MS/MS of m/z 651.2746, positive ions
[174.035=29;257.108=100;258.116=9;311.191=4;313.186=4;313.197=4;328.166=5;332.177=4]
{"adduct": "[2M+H]+", "neutral_mass": "325.1339", "formula": "C17H16FN5O", "smiles": "O=C(c1cnc2ccc(F)cc2c1)N1CCCC1Cn1ccnn1", "instrument": "Bruker timsTOF Pro 2", "collision_energy": "60 eV", "ccs": "237.9"}
